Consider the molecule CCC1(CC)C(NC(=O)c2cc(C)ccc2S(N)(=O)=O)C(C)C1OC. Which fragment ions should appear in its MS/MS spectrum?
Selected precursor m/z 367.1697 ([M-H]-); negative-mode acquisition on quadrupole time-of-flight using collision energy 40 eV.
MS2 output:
peak_list <- data.frame(mass = c(79.982, 144.045, 169.020, 170.028, 208.007, 213.034, 224.027, 253.066, 291.081, 295.113, 335.145, 367.172),
  ab = c(0.69, 0.12, 0.33, 0.39, 0.62, 0.27, 0.36, 1.00, 0.11, 0.14, 0.74, 0.59),
  ion = c("H2NO2S-", "C9H6NO-", "C7H7NO2S-", "C7H8NO2S-", "C9H6NO3S-", "C8H9N2O3S-", NA, "C11H13N2O3S-", "C14H15N2O3S-", "C14H19N2O3S-", "C17H23N2O3S-", "C18H27N2O4S-"))
